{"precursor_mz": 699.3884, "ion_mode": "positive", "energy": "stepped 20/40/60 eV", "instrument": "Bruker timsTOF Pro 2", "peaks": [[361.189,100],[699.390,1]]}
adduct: [2M+Na]+
formula: C21H26N2O2
fragments: 361.189 C21H26N2NaO2+
